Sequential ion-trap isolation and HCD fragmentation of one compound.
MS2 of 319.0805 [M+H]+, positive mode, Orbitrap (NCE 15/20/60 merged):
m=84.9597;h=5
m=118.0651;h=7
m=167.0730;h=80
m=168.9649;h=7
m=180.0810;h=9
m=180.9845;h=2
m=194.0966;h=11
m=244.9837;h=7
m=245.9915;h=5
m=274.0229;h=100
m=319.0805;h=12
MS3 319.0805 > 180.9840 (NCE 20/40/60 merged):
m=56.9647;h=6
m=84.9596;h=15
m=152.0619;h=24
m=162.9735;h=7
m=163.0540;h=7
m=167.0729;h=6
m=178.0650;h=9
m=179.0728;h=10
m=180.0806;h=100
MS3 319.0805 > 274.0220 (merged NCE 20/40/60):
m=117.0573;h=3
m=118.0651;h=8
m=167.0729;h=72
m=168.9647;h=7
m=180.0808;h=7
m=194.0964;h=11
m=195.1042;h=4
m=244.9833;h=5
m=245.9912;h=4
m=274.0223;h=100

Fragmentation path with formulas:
C16H20BrN2+ -(C2H7N)-> C14H13BrN+
Question: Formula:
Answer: C16H19BrN2
Question: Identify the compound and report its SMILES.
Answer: CN(C)CCC(c1ccc(Br)cc1)c1ccccn1
Question: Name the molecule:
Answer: Brompheniramine
